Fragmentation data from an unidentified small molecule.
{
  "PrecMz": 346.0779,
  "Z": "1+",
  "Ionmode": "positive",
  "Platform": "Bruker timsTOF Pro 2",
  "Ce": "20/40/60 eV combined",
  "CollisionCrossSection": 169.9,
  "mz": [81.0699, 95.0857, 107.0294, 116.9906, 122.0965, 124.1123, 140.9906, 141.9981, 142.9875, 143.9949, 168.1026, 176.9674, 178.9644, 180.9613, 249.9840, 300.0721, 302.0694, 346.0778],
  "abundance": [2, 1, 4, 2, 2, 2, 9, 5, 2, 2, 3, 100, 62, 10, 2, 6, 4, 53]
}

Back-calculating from [M+H]+, 346.0779 - 1.0073 yields a neutral mass of 345.0706 Da.
Taking C16H18Cl2FNO2 from the 91 candidates at 10 ppm (+2.2 ppm error, RDBE 7).
Can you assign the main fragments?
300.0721 C15H17Cl2FN+, loss of formic acid (or H2O + CO) (CH2O2)
176.9674 C7H4Cl2F+, loss of C9H15NO2
168.1026 C9H14NO2+, loss of C7H5Cl2F
141.9981 C7H4ClF+, loss of C9H15ClNO2
140.9906 C7H3ClF+, loss of C9H16ClNO2
107.0294 C7H4F+, loss of C9H15Cl2NO2
Formula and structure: C16H18Cl2FNO2; O=C(O)C1CC2CCCCC2N1Cc1ccc(F)c(Cl)c1Cl
